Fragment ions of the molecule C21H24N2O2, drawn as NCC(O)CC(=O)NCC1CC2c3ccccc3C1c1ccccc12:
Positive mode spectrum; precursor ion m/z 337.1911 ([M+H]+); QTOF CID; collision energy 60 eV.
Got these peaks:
+ 0-5%: [84.0452 190.0781]
++ 5-30%: [91.0551 124.0761 142.0867 191.0859 203.0860 204.0937]
+++ 30-100%: [178.0780]
